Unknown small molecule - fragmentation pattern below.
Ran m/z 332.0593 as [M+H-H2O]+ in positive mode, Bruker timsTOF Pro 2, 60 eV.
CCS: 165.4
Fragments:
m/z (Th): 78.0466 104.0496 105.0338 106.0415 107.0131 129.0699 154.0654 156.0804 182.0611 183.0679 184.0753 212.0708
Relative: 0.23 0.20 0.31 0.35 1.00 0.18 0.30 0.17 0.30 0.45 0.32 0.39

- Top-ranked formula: C16H15NO6S
- Can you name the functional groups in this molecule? carboxylic acid; aniline nitrogen; sulfonamide; benzene ring
- Substance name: 2-(2,3-dihydro-1,4-benzodioxine-5-sulfonamido)-6-methylbenzoic acid
- Best-matching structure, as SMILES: Cc1cccc(NS(=O)(=O)c2cccc3c2OCCO3)c1C(=O)O
